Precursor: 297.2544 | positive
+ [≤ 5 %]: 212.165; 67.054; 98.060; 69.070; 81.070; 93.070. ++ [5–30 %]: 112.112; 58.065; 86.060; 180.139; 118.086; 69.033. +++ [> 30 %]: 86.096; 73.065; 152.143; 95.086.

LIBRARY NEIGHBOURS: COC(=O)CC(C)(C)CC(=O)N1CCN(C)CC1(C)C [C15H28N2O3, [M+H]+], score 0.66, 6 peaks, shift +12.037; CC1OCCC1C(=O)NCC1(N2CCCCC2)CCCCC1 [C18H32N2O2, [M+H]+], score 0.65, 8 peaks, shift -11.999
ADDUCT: [M+H]+
NEUTRAL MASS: 296.2464
FORMULA: C17H32N2O2
RDBE: 3
SMILES: COC(C)(C)C(=O)NCC1(N2CCCCC2)CCCCC1
NAME: 2-methoxy-2-methyl-N-{[1-(piperidin-1-yl)cyclohexyl]methyl}propanamide
INSTRUMENT: Orbitrap ID-X
COLLISION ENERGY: NCE 45
